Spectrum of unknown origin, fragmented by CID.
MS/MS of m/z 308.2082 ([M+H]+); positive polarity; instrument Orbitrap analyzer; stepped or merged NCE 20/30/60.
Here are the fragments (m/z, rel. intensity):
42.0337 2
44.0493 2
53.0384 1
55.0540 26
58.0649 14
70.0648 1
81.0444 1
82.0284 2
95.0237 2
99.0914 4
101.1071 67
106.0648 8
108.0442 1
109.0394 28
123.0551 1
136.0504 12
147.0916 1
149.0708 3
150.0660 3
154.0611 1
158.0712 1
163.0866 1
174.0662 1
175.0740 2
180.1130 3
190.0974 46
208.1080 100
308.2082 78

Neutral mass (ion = [M+H]+): 308.2082 - 1.0073 = 307.2009 Da.
With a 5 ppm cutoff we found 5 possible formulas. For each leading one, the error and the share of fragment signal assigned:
C15H25N5O2 +0.3 ppm, 99%
C10H26ClN9 +3.1 ppm, 86%
C12H26FN5O3 -3.4 ppm, 35%
Given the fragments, C15H25N5O2 is the most plausible formula (+0.3 ppm; RDBE 6).
So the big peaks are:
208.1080 C10H14N3O2+, loss of C5H12N2
190.0974 C10H12N3O+, loss of C5H14N2O
136.0504 C6H6N3O+, loss of C9H20N2O
109.0394 C5H5N2O+, loss of C10H21N3O
101.1071 C5H13N2+, loss of C10H13N3O2
58.0649 C3H8N+, loss of C12H18N4O2
55.0540 C4H7+, loss of C11H19N5O2
Putative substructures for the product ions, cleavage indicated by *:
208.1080 *C(C)(C)CNC(=O)c1ccnc(OC)n1
136.0504 *CNC(=O)c1ccnc(*)n1
109.0394 *c1ccnc(OC)n1
101.1071 *N1CCN(C)CC1
So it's CC(C)(CNC(=O)c1ccnc(OC)n1)N1CCN(C)CC1, which fits C15H25N5O2.
